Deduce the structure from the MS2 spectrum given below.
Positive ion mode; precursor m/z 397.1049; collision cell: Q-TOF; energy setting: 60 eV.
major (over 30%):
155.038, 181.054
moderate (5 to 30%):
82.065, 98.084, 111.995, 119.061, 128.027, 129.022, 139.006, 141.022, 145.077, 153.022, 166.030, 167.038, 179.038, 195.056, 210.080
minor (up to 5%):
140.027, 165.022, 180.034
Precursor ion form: [M+H]+. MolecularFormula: C18H16ClF3N4O. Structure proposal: FC(F)(F)c1ccc2oc(CN3CCN(c4ncccc4Cl)CC3)nc2c1. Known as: 2-{[4-(3-chloropyridin-2-yl)piperazin-1-yl]methyl}-5-(trifluoromethyl)-1,3-benzoxazole.
